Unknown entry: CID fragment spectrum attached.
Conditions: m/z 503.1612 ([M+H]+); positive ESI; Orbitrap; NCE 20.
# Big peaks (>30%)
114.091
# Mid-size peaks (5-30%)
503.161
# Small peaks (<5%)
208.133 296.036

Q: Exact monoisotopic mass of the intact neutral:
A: 502.1538
Q: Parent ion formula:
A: C25H29Cl2N4O3+
Q: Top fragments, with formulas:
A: 114.091 C6H12NO+
Q: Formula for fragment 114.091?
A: C6H12NO+
Q: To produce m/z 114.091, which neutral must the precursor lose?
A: C19H17Cl2N3O2
Q: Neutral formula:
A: C25H28Cl2N4O3
Q: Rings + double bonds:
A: 13
Q: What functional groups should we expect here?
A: amide; tertiary amine; nitrile; benzene ring; pyridine; morpholine; aryl chloride
Q: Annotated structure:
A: CCCC(NC(=O)C(C#N)=Cc1nc(Cl)ccc1Cl)c1ccc(OCCN2CCOCC2)cc1
